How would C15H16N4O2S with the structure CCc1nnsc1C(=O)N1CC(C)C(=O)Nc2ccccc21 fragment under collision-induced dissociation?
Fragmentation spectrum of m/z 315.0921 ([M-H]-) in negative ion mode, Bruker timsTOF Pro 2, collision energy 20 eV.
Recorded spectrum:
{85.011, 9} {173.072, 100} {175.088, 8} {185.072, 15} {219.060, 43} {227.119, 90} {245.039, 73} {253.099, 11} {258.047, 23} {259.057, 11}
{287.086, 100} {315.092, 91}
CCS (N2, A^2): 168.3
